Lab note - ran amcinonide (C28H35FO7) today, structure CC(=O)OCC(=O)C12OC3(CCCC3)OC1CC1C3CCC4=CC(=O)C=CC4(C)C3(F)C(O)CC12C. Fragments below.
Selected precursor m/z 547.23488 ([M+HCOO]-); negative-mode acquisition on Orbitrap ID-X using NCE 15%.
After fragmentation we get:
44.99778 (194), 357.14871 (711), 441.20566 (35), 481.22055 (71), 547.23230 (999)
